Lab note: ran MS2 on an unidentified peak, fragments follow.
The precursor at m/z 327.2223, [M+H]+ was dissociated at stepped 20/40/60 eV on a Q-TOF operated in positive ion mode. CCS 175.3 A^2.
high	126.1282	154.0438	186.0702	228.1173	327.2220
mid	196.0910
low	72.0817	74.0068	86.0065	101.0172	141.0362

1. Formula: C16H30N4OS
2. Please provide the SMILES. C(Cc1nsc(N(CCN2CCCCCC2)C(C)C)n1)OC
